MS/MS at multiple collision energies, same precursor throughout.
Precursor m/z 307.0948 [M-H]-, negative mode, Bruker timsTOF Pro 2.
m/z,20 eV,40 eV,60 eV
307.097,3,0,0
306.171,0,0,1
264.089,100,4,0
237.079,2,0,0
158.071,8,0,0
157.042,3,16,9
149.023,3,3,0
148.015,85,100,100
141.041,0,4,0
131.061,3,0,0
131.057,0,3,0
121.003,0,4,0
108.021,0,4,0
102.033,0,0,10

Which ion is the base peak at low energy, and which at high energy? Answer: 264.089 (C14H10N5O-) and 148.015 (C6H2N3O2-), respectively.
fragments: 264.089 C14H10N5O-; 148.015 C6H2N3O2-
formula: C15H12N6O2
smiles: NC(=O)c1nccnc1C(=O)Nc1cnn(-c2ccccc2)c1
name: N2-(1-phenyl-1H-pyrazol-4-yl)pyrazine-2,3-dicarboxamide
